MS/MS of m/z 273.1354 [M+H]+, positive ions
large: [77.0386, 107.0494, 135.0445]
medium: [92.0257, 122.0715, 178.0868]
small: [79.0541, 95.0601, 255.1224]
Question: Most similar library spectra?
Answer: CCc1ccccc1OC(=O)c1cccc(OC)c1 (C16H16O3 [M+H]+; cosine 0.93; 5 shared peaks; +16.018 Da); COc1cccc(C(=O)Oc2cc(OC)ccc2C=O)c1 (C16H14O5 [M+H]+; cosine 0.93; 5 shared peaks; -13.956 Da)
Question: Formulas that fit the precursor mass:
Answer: C11H17FN4O3 (-1.3 ppm), C14H16N4O2 (+2.9 ppm), C9H17ClN8 (+6.1 ppm); 19 CHNOPSFCl formulas within 10 ppm
Question: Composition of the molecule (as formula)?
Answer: C14H16N4O2
Question: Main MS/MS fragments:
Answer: 178.0868 C10H12NO2+, 135.0445 C8H7O2+, 122.0715 C6H8N3+, 107.0494 C7H7O+, 92.0257 C4H2N3+, 79.0541 C6H7+, 77.0386 C6H5+
Question: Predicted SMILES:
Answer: c1cncc(NCCNC(=O)c2cccc(OC)c2)n1
Question: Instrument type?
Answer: Bruker timsTOF Pro 2
Question: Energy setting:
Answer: 40 eV
Question: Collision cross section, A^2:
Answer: 164.9
